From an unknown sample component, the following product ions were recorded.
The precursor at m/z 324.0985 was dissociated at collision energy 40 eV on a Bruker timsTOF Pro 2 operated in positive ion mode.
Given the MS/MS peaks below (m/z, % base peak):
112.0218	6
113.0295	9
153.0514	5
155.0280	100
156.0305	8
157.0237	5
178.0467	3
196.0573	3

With [M+H]+ as the ion type, we get M = 324.0985 - 1.0073 = 323.0912.
Of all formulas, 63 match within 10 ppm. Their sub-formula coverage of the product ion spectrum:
C10H13N9O2S -0.2 ppm, 100%
C15H15F2N3OS +2.6 ppm, 100%
C15H18FN3S2 -4.3 ppm, 98%
The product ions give C15H15F2N3OS and C10H13N9O2S the same support; formula: C15H15F2N3OS (+2.6 ppm, RDBE 9).
The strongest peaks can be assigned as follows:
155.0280 C6H7N2OS+, loss of C9H9F2N
153.0514 C9H7F2+, loss of C6H9N3OS
113.0295 C5H7NS+, loss of C10H9F2N2O
112.0218 C5H6NS+, loss of C10H10F2N2O
The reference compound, Cc1ncsc1CNC(=O)N1CCc2c(F)cc(F)cc2C1, has the formula C15H15F2N3OS.
